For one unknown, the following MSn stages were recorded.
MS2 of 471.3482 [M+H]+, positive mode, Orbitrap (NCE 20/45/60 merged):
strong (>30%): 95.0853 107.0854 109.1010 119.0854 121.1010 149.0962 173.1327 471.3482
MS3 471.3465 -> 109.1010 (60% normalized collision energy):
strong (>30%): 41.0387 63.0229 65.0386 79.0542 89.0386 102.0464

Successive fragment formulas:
C30H47O4+ -(C22H34O4)-> C8H13+
formula	C30H46O4
np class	Terpenoids / Triterpenoids
smiles	CC1CCC2(C)CCC3(C)C(=CC(=O)C4C5(C)CCC(O)C(C)(C(=O)O)C5CCC43C)C2C1C
name	11-Keto-beta-boswellic acid
reported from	Boswellia serrata, Boswellia sacra, Boswellia papyrifera
